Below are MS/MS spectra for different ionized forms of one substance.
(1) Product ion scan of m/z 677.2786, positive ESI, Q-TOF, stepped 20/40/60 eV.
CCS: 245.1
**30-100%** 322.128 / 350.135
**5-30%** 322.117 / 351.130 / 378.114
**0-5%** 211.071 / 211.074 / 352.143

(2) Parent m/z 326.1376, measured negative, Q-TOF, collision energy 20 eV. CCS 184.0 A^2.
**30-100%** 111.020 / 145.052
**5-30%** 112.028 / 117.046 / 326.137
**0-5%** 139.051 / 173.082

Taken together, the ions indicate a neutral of 327.1447 from 677.2786 as [2M+Na]+; 327.1449 from 326.1376 as [M-H]-.
Formula	C15H17N7O2
Fragments	from the [2M+Na]+ precursor, 350.135 C15H17N7NaO2+
Smiles	Cc1noc(C(C)NC(=O)C(C)n2nnc(-c3ccccc3)n2)n1
